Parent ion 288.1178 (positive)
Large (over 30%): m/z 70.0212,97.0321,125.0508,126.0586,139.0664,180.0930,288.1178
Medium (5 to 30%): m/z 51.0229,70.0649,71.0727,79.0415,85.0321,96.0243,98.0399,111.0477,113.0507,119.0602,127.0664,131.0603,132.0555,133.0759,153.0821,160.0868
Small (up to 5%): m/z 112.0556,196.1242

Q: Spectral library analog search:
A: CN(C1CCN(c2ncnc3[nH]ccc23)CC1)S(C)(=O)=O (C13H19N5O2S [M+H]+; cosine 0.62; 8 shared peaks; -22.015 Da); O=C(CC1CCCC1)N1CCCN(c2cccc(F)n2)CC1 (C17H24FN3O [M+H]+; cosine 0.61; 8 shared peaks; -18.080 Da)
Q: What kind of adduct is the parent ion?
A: [M+H]+
Q: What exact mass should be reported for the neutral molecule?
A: 287.1104
Q: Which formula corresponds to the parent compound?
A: C12H18FN3O2S
Q: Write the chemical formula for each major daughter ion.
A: 180.0930 C9H11FN3+; 160.0868 C9H10N3+; 153.0821 C8H10FN2+; 139.0664 C7H8FN2+; 125.0508 C6H6FN2+
Q: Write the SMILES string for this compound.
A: CCS(=O)(=O)N1CCN(c2ccncc2F)C(C)C1
Q: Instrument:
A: Orbitrap ID-X, MSn scans merged into one pseudo-MS2
Q: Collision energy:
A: NCE 20/40/45/60 merged
